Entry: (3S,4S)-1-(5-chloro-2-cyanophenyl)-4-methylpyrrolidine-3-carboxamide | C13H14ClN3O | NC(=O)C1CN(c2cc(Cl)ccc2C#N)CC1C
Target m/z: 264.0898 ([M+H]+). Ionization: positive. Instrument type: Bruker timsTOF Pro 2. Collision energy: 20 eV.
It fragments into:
# strong [above 30% of base peak]
219.0691	247.0641
# medium [5-30%]
83.0500	202.0425	264.0906
# weak [below 5%]
184.1002	204.0582	217.0538
Ion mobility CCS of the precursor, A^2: 157.2
